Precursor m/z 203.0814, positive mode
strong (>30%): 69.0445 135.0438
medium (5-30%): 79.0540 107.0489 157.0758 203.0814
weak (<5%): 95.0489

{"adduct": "[M+H]+", "formula": "C11H10N2O2", "fragments": "157.0758 C10H9N2+, 135.0438 C8H7O2+, 107.0489 C7H7O+, 79.0540 C6H7+, 69.0445 C3H5N2+", "smiles": "O=C(O)C(c1ccccc1)n1cccn1", "name": "2-phenyl-2-(1H-pyrazol-1-yl)acetic acid", "instrument": "Orbitrap ID-X", "collision_energy": "NCE 20%"}
